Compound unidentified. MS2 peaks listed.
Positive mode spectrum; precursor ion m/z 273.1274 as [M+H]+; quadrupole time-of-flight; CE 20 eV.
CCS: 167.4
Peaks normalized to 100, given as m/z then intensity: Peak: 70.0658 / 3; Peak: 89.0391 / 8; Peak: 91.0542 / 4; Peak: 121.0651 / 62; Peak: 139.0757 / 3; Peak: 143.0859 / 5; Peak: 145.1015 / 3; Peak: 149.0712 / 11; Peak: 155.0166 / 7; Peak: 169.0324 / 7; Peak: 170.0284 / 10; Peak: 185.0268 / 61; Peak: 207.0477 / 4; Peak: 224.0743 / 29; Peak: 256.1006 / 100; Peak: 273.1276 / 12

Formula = C12H20N2O3S
Smiles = COCc1cccc(S(=O)(=O)NCC(C)(C)N)c1
